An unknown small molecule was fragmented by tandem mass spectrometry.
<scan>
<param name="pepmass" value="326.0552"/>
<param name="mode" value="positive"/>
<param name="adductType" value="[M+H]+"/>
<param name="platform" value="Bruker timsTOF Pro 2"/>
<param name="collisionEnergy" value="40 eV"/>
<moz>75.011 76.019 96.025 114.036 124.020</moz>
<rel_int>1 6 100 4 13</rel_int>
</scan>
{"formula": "C14H7F4N3O2", "smiles": "Fc1ccc(-c2nc(-c3cc(OC(F)F)ccc3F)no2)nc1"}
